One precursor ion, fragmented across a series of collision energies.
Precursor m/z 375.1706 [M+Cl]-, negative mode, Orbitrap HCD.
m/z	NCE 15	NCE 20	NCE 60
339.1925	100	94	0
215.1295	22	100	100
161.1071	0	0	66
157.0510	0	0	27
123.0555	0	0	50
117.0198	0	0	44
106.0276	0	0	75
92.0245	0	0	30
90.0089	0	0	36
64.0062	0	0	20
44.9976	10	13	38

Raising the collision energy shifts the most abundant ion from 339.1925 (C18H23N6O-) to 215.1295 (C12H15N4-).
fragments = 339.1925 C18H23N6O-, 215.1295 C12H15N4-, 117.0198 C5HN4-, 106.0276 C4H2N4-, 92.0245 C4H2N3-, 90.0089 C4N3-
formula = C18H24N6O
smiles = CCCC(CCC)C(=O)Nc1c(C#N)cnn1-c1nc(C)cc(C)n1
name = N-[1-(4,6-dimethylpyrimidin-2-yl)-4-cyanopyrazol-5-yl]-2-propylpentanamide
